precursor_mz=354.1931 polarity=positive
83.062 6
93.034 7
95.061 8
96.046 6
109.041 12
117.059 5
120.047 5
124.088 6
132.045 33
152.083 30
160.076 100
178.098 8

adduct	[M+H]+
candidate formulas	C19H23N5O2 (+1.8 ppm), C15H31NO6S (-3.9 ppm), C13H25F2N5O4 (-4.6 ppm), C17H22F3N5 (+8.8 ppm), C24H23N3 (-9.6 ppm); 35 CHNOPSFCl formulas within 10 ppm
formula	C19H23N5O2
fragments	160.076 C10H10NO+; 152.083 C7H10N3O+; 132.045 C8H6NO+
rdbe	11
smiles	C1CN(CCCc2nc3ccccc3o2)CCN1c1nccc(OC)n1
instrument	Bruker timsTOF Pro 2
collision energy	60 eV
ccs	186.8
